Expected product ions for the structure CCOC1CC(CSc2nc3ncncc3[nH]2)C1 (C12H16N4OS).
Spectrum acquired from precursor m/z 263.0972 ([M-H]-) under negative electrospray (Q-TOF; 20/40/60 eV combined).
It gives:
strong (>30%): 150.000 151.008 263.098
medium (5-30%): 95.979 119.036 122.990 148.992
weak (<5%): 92.025 191.039
